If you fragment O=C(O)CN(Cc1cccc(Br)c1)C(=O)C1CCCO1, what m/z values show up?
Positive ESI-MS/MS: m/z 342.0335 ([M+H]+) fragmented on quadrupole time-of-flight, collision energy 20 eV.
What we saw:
<pre>
[342.033,8] (C14H17BrNO4+)
[243.997,52] (C9H11BrNO2+)
[197.992,3] (C8H9BrN+)
[172.061,3] (C7H10NO4+)
[168.965,100] (C7H6Br+)
[144.066,2] (C6H10NO3+)
[126.054,2] (C6H8NO2+)
[71.050,13] (C4H7O+)
</pre>
Ion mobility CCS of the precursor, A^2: 169.4
